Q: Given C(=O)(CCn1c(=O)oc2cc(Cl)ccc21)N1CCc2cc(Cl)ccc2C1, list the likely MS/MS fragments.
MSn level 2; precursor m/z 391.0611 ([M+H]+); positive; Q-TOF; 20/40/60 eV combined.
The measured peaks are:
pico 102.034 intens. 4 [C7H4N+]
pico 111.000 intens. 16 [C6H4Cl+]
pico 138.012 intens. 14 [C7H5ClN+]
pico 139.032 intens. 3 [C8H8Cl+]
pico 166.043 intens. 2 [C9H9ClN+]
pico 168.059 intens. 21 [C9H11ClN+]
pico 170.001 intens. 5 [C7H5ClNO2+]
pico 182.001 intens. 93 [C8H5ClNO2+]
pico 222.069 intens. 15 [C12H13ClNO+]
pico 224.011 intens. 100 [C10H7ClNO3+]
pico 391.061 intens. 52 [C19H17Cl2N2O3+]
